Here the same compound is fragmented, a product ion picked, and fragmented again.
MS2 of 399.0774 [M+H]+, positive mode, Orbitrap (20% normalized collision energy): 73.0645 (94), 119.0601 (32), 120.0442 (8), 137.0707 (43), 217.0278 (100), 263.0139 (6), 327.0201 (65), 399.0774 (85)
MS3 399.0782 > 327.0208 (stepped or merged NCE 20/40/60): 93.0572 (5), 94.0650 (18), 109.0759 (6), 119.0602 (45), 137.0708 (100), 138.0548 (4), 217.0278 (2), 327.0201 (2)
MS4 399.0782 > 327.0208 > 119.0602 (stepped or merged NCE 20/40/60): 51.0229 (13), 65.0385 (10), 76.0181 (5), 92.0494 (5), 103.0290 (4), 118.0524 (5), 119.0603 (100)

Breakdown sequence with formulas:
C17H20ClN2O5S+ -(C4H8O)-> C13H12ClN2O4S+ -(C6H5ClO4S)-> C7H7N2+
formula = C17H19ClN2O5S
smiles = COCC(C)Oc1ccc(Cl)cc1S(=O)(=O)NC(=O)c1ccnc(C)c1
